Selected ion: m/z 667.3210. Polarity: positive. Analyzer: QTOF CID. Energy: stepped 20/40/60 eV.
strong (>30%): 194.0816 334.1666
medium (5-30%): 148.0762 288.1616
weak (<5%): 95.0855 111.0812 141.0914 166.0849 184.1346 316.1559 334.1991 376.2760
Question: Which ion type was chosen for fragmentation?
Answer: [2M+H]+
Question: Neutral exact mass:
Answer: 333.1576
Question: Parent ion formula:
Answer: C36H47N2O10+
Question: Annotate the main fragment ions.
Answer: 334.1666 C18H24NO5+, 316.1559 C18H22NO4+, 288.1616 C17H22NO3+, 194.0816 C10H12NO3+, 148.0762 C9H10NO+
Question: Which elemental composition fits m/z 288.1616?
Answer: C17H22NO3+
Question: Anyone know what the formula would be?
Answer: C18H23NO5
Question: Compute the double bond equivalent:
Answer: 8
Question: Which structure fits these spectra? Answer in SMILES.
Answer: O=C(O)C1c2ccccc2OCCN1C(=O)CCC1CCOCC1
Question: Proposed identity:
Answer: 4-[3-(oxan-4-yl)propanoyl]-2,3,4,5-tetrahydro-1,4-benzoxazepine-5-carboxylic acid
